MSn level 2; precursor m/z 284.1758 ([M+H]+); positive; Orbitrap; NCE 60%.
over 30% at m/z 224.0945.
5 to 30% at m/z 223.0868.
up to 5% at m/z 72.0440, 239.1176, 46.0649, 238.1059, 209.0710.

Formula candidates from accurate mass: C17H21N3O (+0.2 ppm), C9H23ClFN7 (-0.8 ppm), C7H19F2N9O (+1.6 ppm), C14H22FN3O2 (-3.8 ppm), C12H21F4N3 (+4.8 ppm); 6 CHNOPSFCl formulas within 5 ppm
Which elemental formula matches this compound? C17H21N3O
Major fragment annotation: 224.0945 C14H12N2O+; 223.0868 C14H11N2O+; 72.0440 C3H6NO+
What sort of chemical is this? Benzene and substituted derivatives / Biphenyls and derivatives
What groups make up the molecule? aniline nitrogen; urea; benzene ring
Putative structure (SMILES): CN(C)C(=O)Nc1cccc(-c2ccc(N(C)C)cc2)c1
Compound: Atglistatin
